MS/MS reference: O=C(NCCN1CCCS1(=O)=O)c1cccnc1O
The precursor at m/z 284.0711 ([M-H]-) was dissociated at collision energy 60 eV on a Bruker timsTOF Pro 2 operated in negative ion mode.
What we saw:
64.970; 100 HO2S- | 94.029; 89 C5H4NO- | 91.981; 81 CH2NO2S- | 119.024; 16 C6H3N2O- | 119.029; 7 C3H7N2OS- | 120.016; 6 | 63.961; 5 O2S- | 120.012; 4 C3H6NO2S-
